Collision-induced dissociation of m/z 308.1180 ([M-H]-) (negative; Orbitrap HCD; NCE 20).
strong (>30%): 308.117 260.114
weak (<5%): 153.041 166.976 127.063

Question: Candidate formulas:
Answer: C13H19N5O2S (-2.2 ppm), C13H25ClNO3P (-2.5 ppm), C11H13F2N9 (-3.0 ppm), C21H15N3 (-4.3 ppm); 15 CHNOPSFCl formulas within 5 ppm
Question: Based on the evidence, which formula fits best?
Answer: C13H19N5O2S
Question: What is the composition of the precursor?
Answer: C13H18N5O2S-
Question: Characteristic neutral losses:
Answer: CH4S (methanethiol) to 260.114
Question: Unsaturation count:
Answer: 7
Question: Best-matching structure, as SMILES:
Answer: COCc1nc(NC(=O)C(CCSC)n2cccc2)n[nH]1
